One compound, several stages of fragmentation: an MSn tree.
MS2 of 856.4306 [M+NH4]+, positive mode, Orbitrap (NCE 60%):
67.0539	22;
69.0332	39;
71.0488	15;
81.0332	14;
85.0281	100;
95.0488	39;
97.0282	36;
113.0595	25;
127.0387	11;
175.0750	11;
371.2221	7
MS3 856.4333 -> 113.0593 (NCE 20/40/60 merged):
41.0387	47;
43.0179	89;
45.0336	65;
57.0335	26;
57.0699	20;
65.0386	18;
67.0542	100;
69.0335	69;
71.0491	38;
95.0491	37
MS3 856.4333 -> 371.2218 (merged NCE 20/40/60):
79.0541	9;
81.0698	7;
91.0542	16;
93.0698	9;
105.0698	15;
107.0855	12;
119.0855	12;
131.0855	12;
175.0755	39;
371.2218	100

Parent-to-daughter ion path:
C42H66NO17+ -(C36H57NO15)-> C6H9O2+
C42H66NO17+ -(C19H35NO13)-> C23H31O4+
Question: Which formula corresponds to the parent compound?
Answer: C42H62O17
Question: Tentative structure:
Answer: OC1C(CO)OC(OCC2OC(OC3C(C)OC(OC4CCC5(C)C(CCC67OC68CC=C(C6=CC(=O)OC6)C8(C)CCC57)C4)CC3OC)C(O)C(O)C2O)C(O)C1O
Question: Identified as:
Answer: Dehydroadynerigenin beta-neritrioside
Question: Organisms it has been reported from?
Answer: Nerium oleander
